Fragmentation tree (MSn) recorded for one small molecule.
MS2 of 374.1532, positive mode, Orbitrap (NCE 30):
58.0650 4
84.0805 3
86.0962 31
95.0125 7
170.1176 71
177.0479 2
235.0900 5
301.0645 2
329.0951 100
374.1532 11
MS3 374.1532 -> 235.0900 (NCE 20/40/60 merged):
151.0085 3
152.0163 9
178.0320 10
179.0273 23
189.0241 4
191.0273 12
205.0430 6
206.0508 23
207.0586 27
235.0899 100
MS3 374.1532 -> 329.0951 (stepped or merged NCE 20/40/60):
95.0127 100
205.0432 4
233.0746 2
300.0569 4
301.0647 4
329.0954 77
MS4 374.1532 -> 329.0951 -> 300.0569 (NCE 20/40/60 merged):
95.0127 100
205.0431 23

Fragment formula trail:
C19H24N3O3S+ -(C7H9NO2)-> C12H15N2OS+
C19H24N3O3S+ -(C2H7N)-> C17H17N2O3S+ -(C2H5)-> C15H12N2O3S+
adduct: [M+H]+
formula: C19H23N3O3S
smiles: CCOc1cccc2sc(N(CCCN(C)C)C(=O)c3ccco3)nc12
